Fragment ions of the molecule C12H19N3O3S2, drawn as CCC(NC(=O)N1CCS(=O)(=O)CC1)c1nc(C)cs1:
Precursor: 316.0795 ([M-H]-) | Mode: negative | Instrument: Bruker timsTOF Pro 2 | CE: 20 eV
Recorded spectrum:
224.088 (9) "C10H14N3OS-", 198.071 (15) "C8H12N3OS-", 181.044 (15) "C8H9N2OS-", 134.029 (100) "C4H8NO2S-", 98.009 (3), 64.971 (3) "HO2S-", 63.963 (2) "O2S-"
